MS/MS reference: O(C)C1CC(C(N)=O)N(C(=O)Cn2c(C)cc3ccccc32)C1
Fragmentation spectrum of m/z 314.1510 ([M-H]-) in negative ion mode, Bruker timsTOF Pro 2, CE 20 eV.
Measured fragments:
111.0560: 13 [C5H7N2O-] / 130.0655: 11 [C9H8N-] / 143.0820: 33 [C6H11N2O2-] / 170.0612: 100 [C11H8NO-] / 187.0877: 14 [C11H11N2O-] / 239.1188: 12 [C15H15N2O-] / 282.1251: 88 [C16H16N3O2-] / 314.1509: 32 [C17H20N3O3-]
